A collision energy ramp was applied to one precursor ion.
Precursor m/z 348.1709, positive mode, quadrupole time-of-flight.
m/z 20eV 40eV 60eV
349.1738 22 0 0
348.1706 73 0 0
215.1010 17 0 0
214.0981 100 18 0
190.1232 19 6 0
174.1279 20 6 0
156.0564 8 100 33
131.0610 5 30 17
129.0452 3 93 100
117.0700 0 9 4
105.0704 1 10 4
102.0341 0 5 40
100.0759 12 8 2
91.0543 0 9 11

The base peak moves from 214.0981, C12H12N3O+, at the lowest energy to 129.0452, C8H5N2+, at the highest.
1. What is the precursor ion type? [M+H]+
2. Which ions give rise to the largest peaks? 214.0981 C12H12N3O+, 190.1232 C12H16NO+, 174.1279 C12H16N+, 156.0564 C9H6N3+, 131.0610 C8H7N2+, 129.0452 C8H5N2+, 102.0341 C7H4N+, 100.0759 C5H10NO+
3. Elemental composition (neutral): C21H21N3O2
4. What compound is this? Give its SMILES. c1nc2ccccc2nc1C(=O)N1C(C)COC(c2ccccc2)C1C
